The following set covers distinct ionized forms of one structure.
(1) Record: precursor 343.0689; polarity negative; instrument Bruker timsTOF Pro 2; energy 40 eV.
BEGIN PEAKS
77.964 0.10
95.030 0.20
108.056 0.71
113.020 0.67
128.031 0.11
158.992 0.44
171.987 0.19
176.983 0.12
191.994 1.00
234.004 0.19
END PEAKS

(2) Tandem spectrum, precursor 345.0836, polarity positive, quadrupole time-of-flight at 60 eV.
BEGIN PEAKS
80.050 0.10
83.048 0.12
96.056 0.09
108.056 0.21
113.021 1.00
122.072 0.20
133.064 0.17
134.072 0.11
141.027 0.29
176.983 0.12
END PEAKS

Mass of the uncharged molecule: 344.0762 from 343.0689 as [M-H]-; 344.0763 from 345.0836 as [M+H]+.
Best-fit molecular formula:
C13H14F2N4O3S
What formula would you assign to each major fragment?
from the [M-H]- precursor, 191.994 C6H4F2NO2S-, 158.992 C6H4FO2S-, 113.020 C6H3F2-, 108.056 C5H6N3-, 95.030 C6H4F-
Top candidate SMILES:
O=S(=O)(NCC1CCC(c2ncn[nH]2)O1)c1cccc(F)c1F
